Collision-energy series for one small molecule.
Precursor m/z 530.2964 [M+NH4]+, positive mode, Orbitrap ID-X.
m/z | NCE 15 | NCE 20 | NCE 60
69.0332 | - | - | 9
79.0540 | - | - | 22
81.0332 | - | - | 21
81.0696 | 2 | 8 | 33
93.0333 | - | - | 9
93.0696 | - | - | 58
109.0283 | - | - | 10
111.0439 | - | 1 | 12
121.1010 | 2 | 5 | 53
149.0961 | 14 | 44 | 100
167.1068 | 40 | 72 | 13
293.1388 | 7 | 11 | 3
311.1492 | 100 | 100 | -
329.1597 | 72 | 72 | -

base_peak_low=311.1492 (C16H23O6+); base_peak_high=149.0961 (C10H13O+)
Q: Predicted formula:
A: C26H40O10
Q: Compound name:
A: Cuniloside B
Q: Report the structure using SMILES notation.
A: CC(C)(O)C1CC=C(C(=O)OCC2OC(OC(=O)C3=CCC(C(C)(C)O)CC3)C(O)C(O)C2O)CC1
Q: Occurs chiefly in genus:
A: Eucalyptus
